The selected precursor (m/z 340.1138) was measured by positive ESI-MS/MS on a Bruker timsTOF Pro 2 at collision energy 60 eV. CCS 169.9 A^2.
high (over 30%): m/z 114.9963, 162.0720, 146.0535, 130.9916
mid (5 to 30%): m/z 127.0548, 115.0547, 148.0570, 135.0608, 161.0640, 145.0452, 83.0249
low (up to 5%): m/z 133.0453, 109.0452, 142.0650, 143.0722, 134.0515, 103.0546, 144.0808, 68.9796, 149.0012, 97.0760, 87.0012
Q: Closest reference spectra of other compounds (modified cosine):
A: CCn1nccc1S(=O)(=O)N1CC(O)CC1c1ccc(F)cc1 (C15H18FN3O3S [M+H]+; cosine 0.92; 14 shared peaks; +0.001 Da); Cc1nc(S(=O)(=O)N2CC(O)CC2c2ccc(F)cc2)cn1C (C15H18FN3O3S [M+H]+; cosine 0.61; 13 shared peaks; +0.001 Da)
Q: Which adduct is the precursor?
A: [M+H]+
Q: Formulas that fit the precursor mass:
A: C15H18FN3O3S (+3.6 ppm), C10H16F3N7OS (-7.0 ppm), C14H17F4NO4 (-8.4 ppm); 74 CHNOPSFCl formulas within 10 ppm
Q: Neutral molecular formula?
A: C15H18FN3O3S
Q: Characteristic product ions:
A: 109.0452 = fluorobenzyl
Q: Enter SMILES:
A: CCn1nccc1S(=O)(=O)N1CC(O)CC1c1cccc(F)c1
Q: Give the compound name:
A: 1-[(1-ethyl-1H-pyrazol-5-yl)sulfonyl]-5-(3-fluorophenyl)pyrrolidin-3-ol
